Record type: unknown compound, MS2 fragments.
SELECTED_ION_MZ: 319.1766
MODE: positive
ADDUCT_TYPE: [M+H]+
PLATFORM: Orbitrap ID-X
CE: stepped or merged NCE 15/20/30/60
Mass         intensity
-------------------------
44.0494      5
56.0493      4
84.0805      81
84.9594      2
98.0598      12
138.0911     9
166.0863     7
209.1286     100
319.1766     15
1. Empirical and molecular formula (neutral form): C16H22N4O3
2. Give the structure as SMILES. Cc1ccc(OC2CCCN(C(=O)C3CC(=O)N(C)C3)C2)nn1
